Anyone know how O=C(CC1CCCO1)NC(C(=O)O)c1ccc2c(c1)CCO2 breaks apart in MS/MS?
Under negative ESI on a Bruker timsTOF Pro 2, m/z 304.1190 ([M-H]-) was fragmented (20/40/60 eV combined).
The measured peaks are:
260.1287 (0.60) <C15H18NO3->;
242.1186 (0.41) <C15H16NO2->;
230.1181 (1.00) <C14H16NO2->;
146.0614 (0.05) <C9H8NO->;
128.0713 (0.29) <C6H10NO2->;
110.0604 (0.15) <C6H8NO->
Ion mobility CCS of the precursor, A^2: 191.3
